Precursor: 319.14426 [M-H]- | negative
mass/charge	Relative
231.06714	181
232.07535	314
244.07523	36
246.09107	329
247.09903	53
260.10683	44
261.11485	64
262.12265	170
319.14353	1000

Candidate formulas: C15H20F4N2O (+1.1 ppm), C20H20N2O2 (-2.9 ppm), C13H25FN4S2 (+3.3 ppm), C14H25ClN2O4 (+3.9 ppm), C13H25F4O2P (-4.0 ppm); 17 CHNOPSFCl formulas within 5 ppm
Determine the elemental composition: C20H20N2O2
Major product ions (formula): 262.12265 C18H16NO-; 261.11485 C18H15NO-; 260.10683 C18H14NO-; 247.09903 C17H13NO-; 246.09107 C17H12NO-; 244.07523 C17H10NO-; 232.07535 C16H10NO-; 231.06714 C16H9NO-
Structure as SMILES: COc1cccc(-c2[nH]c3ccccc3c2C2CCC(=O)N2C)c1
Instrument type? Orbitrap ID-X
Energy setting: NCE 20/45/60 merged
